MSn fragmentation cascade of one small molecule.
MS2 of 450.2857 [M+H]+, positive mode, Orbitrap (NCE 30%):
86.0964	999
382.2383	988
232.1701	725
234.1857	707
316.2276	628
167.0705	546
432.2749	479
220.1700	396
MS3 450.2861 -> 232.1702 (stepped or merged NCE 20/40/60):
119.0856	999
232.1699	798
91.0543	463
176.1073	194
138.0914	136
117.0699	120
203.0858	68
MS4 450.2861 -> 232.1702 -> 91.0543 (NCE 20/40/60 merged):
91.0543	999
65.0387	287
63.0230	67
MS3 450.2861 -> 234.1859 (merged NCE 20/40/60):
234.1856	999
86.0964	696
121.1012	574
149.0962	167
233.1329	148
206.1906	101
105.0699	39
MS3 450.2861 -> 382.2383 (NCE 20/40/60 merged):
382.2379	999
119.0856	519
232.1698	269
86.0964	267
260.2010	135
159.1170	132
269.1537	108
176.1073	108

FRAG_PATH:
C25H40NO6+ -(C10H18O5)-> C15H22NO+ -(C8H15NO)-> C7H7+
C25H40NO6+ -(C10H16O5)-> C15H24NO+
C25H40NO6+ -(CH8O3)-> C24H32NO3+
Which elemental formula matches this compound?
C25H39NO6
Which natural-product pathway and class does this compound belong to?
Alkaloids / Pseudoalkaloids
Give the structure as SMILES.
COC(=O)C=CC(O)C(O)CCC(C)=CC1C=C(C)C(C)C2C(CC(C)C)NC(=O)C12O
What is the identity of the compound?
Amiaspochalasin I
